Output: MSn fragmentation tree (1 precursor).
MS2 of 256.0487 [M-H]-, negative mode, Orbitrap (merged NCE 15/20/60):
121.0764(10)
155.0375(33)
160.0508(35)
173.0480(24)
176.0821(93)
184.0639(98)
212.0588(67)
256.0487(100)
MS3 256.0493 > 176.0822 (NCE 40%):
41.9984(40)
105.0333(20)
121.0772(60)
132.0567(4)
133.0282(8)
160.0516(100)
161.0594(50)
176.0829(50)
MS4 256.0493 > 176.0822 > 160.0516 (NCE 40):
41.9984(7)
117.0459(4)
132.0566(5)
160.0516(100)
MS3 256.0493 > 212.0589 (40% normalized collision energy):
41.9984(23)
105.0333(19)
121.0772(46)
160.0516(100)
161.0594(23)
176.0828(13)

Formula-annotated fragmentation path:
C10H11ClN3O3- -(CHClO2)-> C9H10N3O- -(CH4)-> C8H6N3O-
C10H11ClN3O3- -(CO2)-> C9H11ClN3O-
Formula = C10H12ClN3O3
Smiles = CC(C)c1ncc(Cl)c(C(=O)NCC(=O)O)n1
